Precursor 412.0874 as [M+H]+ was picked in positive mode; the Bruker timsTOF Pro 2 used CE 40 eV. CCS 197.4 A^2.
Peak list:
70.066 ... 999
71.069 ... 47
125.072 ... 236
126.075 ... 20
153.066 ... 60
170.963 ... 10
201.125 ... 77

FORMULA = C17H22BrN3O4
SMILES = c1cc(Br)cc(CNC(=O)N2CCCC2C(=O)NCC(=O)OCC)c1
